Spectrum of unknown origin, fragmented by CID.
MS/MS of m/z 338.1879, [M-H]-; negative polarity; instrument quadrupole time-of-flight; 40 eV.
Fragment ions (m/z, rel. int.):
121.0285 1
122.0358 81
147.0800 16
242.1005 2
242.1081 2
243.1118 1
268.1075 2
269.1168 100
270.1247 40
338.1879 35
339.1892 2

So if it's [M-H]-, the molecule itself is 338.1879 + 1.0073 = 339.1952 Da.
Accurate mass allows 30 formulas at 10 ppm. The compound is C20H25N3O2 (+1.5 ppm, 10 rings plus double bonds).
What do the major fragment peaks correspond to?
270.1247 C15H16N3O2-, loss of C5H8
269.1168 C15H15N3O2-, loss of C5H9
147.0800 C10H11O-, loss of C10H13N3O
122.0358 C5H4N3O-, loss of C15H20O
Correct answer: Cc1c(NC(=O)c2cccc(C3CCOC3)c2)cnn1C1CCCC1 with formula C20H25N3O2
